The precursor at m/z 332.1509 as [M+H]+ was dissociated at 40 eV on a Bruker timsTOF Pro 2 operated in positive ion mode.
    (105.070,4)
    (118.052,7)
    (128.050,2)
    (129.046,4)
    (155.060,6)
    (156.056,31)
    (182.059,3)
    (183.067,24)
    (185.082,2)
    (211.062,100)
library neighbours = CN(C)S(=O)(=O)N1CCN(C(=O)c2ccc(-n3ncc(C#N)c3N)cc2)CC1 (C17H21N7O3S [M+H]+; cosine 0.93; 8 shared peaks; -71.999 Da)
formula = C19H17N5O
smiles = Cc1cc(C)cc(NC(=O)c2ccc(-n3ncc(C#N)c3N)cc2)c1
